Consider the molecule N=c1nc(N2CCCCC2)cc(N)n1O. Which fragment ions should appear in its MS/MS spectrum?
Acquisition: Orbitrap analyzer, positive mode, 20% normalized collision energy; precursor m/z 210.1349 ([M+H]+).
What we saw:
84.0808:5 = C5H10N+ | 110.0589:4 = C4H6N4+ | 125.0697:4 = C4H7N5+ | 137.0823:12 = C6H9N4+ | 150.0775:3 = C6H8N5+ | 151.0854:3 = C6H9N5+ | 164.0933:12 = C7H10N5+ | 192.1247:10 = C9H14N5+ | 193.1323:89 = C9H15N5+ | 210.1351:100 = C9H16N5O+
